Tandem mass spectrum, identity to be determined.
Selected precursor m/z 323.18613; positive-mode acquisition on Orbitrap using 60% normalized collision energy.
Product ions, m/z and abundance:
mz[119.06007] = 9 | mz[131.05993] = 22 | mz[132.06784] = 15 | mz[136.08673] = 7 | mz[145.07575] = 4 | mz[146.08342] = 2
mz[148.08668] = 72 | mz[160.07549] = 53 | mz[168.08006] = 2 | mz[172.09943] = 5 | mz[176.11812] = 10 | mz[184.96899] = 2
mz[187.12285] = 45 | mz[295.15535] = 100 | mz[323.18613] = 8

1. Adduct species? [M+H]+
2. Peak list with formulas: 295.15535 C17H19N4O+; 187.12285 C12H15N2+; 160.07549 C10H10NO+; 148.08668 C8H10N3+; 131.05993 C8H7N2+
3. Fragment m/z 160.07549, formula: C10H10NO+
4. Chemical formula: C19H22N4O
5. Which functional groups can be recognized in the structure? aniline nitrogen, pyridine, piperidine, pyrimidine
6. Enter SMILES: O=c1cccc2n1CC1CC2CN(c2cc(C3CCC3)ncn2)C1
